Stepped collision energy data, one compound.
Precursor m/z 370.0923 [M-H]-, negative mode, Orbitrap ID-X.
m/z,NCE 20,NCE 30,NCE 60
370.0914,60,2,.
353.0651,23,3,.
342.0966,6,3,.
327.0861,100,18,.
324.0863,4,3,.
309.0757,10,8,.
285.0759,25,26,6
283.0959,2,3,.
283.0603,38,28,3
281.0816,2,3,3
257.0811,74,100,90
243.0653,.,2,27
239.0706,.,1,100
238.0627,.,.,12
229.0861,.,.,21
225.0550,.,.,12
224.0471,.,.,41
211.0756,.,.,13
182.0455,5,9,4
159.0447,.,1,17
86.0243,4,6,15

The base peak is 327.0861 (C18H15O6-) when the collision energy is low and 239.0706 (C15H11O3-) when it is high.
Question: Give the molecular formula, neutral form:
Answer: C19H17NO7
Question: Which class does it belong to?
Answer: Phenylpropanoids and polyketides / Tetracyclines
Question: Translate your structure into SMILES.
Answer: NC(=O)C1=C(O)C2(O)C(=O)C3=C(O)c4c(O)cccc4CC3CC2CC1=O
Question: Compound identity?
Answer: Incyclinide
